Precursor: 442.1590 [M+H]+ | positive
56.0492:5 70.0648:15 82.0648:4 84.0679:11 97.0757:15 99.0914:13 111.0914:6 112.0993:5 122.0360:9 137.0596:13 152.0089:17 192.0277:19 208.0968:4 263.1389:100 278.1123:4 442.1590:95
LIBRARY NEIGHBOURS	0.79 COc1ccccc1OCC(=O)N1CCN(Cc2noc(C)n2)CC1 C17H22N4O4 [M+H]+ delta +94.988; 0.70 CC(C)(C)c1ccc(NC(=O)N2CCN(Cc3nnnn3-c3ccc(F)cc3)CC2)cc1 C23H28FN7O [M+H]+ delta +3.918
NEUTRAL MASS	441.1522
CANDIDATE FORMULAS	C20H28ClF4NOS (+0.2 ppm), C23H24FN3O3S (-1.2 ppm), C15H26ClF2N7O2S (-1.8 ppm), C11H29Cl2N7O7 (+2.7 ppm), C18H19F4N7O2 (-4.3 ppm); 105 CHNOPSFCl formulas within 5 ppm
FORMULA	C23H24FN3O3S
SMILES	c1cc(-c2csc(CN3CCN(C(=O)COc4ccccc4OC)CC3)n2)ccc1F
INSTRUMENT	Orbitrap ID-X
COLLISION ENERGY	stepped or merged NCE 20/30/60
